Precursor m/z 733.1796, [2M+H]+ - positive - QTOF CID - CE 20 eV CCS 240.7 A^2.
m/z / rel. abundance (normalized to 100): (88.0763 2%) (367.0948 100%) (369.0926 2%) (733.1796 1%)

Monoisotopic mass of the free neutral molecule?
366.0861
Ion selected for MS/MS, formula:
C28H35F6N4O8S2+
Which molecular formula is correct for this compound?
C14H17F3N2O4S
Note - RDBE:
6
Functional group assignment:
sulfone; urea; benzene ring; morpholine; trifluoromethyl
Canonical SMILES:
c1(S(C)(=O)=O)cc(CNC(=O)N2CCOCC2)cc(C(F)(F)F)c1
Name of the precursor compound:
N-{[3-methanesulfonyl-5-(trifluoromethyl)phenyl]methyl}morpholine-4-carboxamide
